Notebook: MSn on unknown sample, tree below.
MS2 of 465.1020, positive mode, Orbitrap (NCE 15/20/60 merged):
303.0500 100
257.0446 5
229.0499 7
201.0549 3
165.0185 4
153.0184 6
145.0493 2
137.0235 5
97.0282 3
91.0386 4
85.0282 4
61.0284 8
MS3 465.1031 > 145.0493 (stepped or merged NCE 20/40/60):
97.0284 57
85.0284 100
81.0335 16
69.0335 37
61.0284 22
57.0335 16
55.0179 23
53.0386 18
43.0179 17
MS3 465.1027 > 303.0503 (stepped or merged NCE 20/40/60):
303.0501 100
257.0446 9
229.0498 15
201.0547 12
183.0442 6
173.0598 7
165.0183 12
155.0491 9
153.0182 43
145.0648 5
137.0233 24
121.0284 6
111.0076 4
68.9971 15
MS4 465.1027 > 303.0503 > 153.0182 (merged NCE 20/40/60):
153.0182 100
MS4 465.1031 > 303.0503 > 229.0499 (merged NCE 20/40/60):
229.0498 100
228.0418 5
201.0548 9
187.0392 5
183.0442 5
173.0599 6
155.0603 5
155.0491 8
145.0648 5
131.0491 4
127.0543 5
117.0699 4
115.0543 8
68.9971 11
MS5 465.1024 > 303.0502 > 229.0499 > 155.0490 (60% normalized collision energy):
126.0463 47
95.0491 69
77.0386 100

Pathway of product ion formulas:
C21H21O12+ -(C15H12O8)-> C6H9O4+
C21H21O12+ -(C6H10O5)-> C15H11O7+
Adduct: [M+H]+
Formula: C21H20O12
Np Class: Shikimates and Phenylpropanoids; Flavonoids
Smiles: O=c1c(OC2OC(CO)C(O)C(O)C2O)c(-c2ccc(O)c(O)c2)oc2cc(O)cc(O)c12
Reported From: Hypericum perforatum, Malus pumila, among others
